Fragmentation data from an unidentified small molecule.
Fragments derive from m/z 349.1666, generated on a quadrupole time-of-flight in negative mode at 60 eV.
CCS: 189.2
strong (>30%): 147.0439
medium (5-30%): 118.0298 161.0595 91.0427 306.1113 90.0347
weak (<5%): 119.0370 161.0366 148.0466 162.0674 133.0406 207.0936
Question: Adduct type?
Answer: [M-H]-
Question: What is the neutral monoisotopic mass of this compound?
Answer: 350.1743
Question: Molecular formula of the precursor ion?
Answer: C20H21N4O2-
Question: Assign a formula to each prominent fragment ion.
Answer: 306.1113 C17H14N4O2-; 91.0427 C6H5N-; 90.0347 C6H4N-
Question: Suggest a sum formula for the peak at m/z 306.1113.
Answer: C17H14N4O2-
Question: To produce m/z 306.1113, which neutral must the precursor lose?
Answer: C3H7
Question: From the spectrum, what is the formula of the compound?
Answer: C20H22N4O2
Question: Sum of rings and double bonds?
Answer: 12
Question: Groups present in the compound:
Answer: amide; benzene ring; pyridine; pyrazole
Question: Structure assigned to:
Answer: 1,6-dimethyl-3-oxo-N-[(1-phenylcyclobutyl)methyl]-1H,2H,3H-pyrazolo[3,4-b]pyridine-4-carboxamide
Question: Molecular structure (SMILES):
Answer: Cc1cc(C(=O)NCC2(c3ccccc3)CCC2)c2c(=O)[nH]n(C)c2n1
